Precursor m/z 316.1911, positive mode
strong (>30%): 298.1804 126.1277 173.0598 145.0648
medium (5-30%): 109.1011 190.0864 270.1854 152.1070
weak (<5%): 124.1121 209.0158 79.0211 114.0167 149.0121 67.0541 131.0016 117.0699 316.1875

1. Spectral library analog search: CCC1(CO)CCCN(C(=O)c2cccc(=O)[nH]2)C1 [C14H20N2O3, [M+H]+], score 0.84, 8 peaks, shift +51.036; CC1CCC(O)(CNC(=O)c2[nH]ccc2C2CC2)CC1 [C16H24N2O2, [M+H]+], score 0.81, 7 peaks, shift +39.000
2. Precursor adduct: [M+H]+
3. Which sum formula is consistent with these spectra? C19H25NO3
4. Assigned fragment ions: 298.1804 C19H24NO2+, 173.0598 C11H9O2+, 145.0648 C10H9O+, 126.1277 C8H16N+, 109.1011 C8H13+
5. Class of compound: Phenylpropanoids and polyketides > Phenylpropanoic acids
6. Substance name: Mitiglinide
7. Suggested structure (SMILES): O=C(O)C(CC(=O)N1CC2CCCCC2C1)Cc1ccccc1
8. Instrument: Orbitrap ID-X
9. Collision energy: NCE 30
